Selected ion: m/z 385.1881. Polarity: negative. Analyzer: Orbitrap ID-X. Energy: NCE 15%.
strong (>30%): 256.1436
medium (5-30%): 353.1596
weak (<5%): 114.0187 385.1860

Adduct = [M-H]-
Formula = C20H26N4O4
Smiles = COC(=O)C(C)NC(=O)N1CCN(C(=O)CCc2c[nH]c3ccccc23)CC1
Name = (S)-methyl 2-(4-(3-(1H-indol-3-yl)propanoyl)piperazine-1-carboxamido)propanoate
